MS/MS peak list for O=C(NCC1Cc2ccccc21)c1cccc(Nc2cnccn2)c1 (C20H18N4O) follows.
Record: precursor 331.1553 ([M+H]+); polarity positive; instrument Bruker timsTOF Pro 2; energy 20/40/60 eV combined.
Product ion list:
# m/z (Th)	Abundance
331.156	24
198.067	100
170.072	57
143.061	14
117.071	30
115.055	21
91.055	10
